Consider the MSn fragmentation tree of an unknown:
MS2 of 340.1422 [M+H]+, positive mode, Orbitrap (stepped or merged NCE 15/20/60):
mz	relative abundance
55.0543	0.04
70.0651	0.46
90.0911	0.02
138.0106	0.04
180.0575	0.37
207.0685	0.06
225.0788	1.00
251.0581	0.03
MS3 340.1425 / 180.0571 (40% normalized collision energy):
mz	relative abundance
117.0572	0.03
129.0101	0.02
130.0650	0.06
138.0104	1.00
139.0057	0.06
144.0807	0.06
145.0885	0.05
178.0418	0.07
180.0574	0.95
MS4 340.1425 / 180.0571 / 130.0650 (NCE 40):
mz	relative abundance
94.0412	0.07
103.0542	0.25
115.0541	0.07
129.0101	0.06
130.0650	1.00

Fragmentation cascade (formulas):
C16H23ClN3O3+, minus C6H12N2O3 gives C10H11ClN+, minus CH3Cl gives C9H8N+
formula	C16H22ClN3O3
smiles	CCC(CO)NC(=O)NC1CCCN(c2ccccc2Cl)C1=O
name	1-[1-(2-chlorophenyl)-2-oxopiperidin-3-yl]-3-[(2R)-1-hydroxybutan-2-yl]urea
